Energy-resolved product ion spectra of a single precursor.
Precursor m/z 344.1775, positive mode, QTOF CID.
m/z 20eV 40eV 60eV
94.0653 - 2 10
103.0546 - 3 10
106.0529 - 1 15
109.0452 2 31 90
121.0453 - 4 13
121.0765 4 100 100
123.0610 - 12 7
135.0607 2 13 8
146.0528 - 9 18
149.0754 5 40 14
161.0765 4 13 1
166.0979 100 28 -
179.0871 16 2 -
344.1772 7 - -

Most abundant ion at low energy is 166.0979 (C8H12N3O+); at high energy it is 121.0765 (C7H9N2+).
Question: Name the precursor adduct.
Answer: [M+H]+
Question: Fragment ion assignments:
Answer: 179.0871 C11H12FO+; 166.0979 C8H12N3O+; 161.0765 C11H10F+; 149.0754 C10H10F+; 146.0528 C10H7F+; 135.0607 C9H8F+; 123.0610 C8H8F+; 121.0765 C7H9N2+
Question: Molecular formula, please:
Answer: C19H22FN3O2
Question: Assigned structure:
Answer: CN(C)c1ccnc(C(=O)NC2(c3cccc(F)c3)CCOCC2)c1
